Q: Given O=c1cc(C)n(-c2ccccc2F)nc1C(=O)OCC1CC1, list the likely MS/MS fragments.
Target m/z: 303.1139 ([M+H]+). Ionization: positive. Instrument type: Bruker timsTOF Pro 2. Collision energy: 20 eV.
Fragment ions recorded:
strong (>30%): 231.057 [C12H8FN2O2+] 249.068 [C12H10FN2O3+]
medium (5-30%): 203.062 [C11H8FN2O+] 205.079 [C11H10FN2O+] 303.115 [C16H16FN2O3+]
